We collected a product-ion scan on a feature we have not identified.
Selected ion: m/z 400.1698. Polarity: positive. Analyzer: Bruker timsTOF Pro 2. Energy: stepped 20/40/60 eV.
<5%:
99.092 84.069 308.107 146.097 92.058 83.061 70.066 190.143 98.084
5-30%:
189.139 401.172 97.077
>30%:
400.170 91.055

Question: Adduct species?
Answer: [M+H]+
Question: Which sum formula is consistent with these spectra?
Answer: C21H25N3O3S
Question: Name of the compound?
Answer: 2-(4-benzylpiperazin-1-yl)-N-(1,1-dioxo-2,3-dihydro-1lambda6-benzothiophen-6-yl)acetamide
Question: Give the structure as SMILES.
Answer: O=C(CN1CCN(Cc2ccccc2)CC1)Nc1ccc2c(c1)S(=O)(=O)CC2
